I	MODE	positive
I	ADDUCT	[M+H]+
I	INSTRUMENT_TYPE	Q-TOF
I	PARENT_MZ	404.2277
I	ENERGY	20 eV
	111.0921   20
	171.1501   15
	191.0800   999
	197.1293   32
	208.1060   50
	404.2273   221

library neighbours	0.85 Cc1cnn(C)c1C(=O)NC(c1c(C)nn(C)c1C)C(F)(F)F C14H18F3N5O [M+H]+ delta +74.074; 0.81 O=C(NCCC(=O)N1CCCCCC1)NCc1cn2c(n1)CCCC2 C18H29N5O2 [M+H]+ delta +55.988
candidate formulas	C15H30ClN9O2 (-1.7 ppm), C18H28F3N5O2 (+2.3 ppm), C15H29N7O6 (+6.2 ppm), C17H34N5O2PS (+8.3 ppm); 64 CHNOPSFCl formulas within 10 ppm
formula	C18H28F3N5O2
fragments	208.1060 C8H13F3N3+; 197.1293 C10H17N2O2+; 191.0800 C8H10F3N2+
smiles	Cc1nn(C)c(C)c1C(NC(=O)NC1CCN(C(=O)C(C)C)CC1)C(F)(F)F
